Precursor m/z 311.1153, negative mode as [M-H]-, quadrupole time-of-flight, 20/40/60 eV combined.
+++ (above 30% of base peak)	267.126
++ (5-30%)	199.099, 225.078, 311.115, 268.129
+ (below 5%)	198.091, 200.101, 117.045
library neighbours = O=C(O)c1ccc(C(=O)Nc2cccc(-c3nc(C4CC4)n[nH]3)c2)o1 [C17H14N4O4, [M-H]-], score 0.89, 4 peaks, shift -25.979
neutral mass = 312.1222
formula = C16H16N4O3
fragments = 267.126 C15H15N4O-; 225.078 C12H9N4O-; 199.099 C11H11N4-
smiles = O=C(O)C1(C(=O)Nc2cccc(-c3nc(C4CC4)n[nH]3)c2)CC1
